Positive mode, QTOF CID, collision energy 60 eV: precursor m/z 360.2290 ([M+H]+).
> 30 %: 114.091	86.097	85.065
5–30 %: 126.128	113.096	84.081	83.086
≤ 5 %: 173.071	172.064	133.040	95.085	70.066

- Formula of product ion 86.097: C5H12N+
- Which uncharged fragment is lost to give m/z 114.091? C14H18N2O2
- Predicted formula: C20H29N3O3
- Functional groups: tertiary amine, benzene ring
- Structure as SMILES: CCOc1ccc(-c2noc(CN(CC)C3CCOC(C)(C)C3)n2)cc1
